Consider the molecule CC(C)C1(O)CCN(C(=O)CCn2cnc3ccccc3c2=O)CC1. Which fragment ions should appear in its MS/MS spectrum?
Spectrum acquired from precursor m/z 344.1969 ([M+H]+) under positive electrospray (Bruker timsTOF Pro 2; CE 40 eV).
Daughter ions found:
97.1018 ... 2 C7H13+
109.1020 ... 5 C8H13+
126.1288 ... 20 C8H16N+
147.0563 ... 46 C8H7N2O+
170.1185 ... 3 C9H16NO2+
180.1394 ... 10 C11H18NO+
198.1497 ... 100 C11H20NO2+
201.0668 ... 22 C11H9N2O2+
